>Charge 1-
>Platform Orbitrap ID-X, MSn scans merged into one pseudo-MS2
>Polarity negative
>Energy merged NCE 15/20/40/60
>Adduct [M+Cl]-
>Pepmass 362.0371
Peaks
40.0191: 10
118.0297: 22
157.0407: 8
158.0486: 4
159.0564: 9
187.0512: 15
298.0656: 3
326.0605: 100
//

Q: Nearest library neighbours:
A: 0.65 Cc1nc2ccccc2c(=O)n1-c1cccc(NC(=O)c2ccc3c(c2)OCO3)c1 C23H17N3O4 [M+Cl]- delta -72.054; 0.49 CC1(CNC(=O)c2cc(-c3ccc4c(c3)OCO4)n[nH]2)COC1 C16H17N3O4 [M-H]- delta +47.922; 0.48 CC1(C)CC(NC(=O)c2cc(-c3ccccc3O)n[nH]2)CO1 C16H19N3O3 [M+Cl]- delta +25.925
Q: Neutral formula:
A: C16H13N3O3S
Q: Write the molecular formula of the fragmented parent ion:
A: C16H13ClN3O3S-
Q: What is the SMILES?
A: O=C(NCc1ccsc1)c1cc(-c2ccc3c(c2)OCO3)n[nH]1
